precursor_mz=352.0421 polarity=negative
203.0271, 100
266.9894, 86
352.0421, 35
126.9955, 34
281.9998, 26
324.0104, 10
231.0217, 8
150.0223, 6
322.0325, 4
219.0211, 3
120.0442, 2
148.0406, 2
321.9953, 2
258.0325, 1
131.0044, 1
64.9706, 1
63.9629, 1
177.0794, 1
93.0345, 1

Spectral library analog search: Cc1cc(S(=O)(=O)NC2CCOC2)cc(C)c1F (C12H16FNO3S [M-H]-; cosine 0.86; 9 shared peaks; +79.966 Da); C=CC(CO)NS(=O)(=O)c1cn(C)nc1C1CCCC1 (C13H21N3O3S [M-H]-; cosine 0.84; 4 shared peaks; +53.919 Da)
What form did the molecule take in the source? [M-H]-
Candidate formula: C16H16ClNO4S
Please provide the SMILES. C1CC(NS(=O)(=O)c2ccc(Oc3ccccc3Cl)cc2)CO1
Instrument: Bruker timsTOF Pro 2
CE: 40 eV
CCS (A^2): 185.4
